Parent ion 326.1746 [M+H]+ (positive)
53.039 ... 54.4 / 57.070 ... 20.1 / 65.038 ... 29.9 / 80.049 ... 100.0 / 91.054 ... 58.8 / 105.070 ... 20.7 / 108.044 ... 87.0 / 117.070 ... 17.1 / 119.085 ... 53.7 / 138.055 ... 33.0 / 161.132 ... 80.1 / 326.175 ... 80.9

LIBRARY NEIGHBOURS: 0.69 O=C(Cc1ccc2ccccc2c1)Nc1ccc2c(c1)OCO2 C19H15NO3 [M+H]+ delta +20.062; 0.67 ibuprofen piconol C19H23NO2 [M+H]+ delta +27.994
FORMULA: C20H23NO3
FRAGMENTS: 161.132 C12H17+; 108.044 C6H6NO+; 80.049 C5H6N+
DIAGNOSTIC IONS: 91.054 = benzyl/tropylium; 57.070 = butyl cation
SMILES: CC(C)Cc1ccc(C(C)C(=O)Nc2ccc3c(c2)OCO3)cc1
INSTRUMENT: Orbitrap ID-X, MSn scans merged into one pseudo-MS2
COLLISION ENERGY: stepped or merged NCE 20/40/45/60
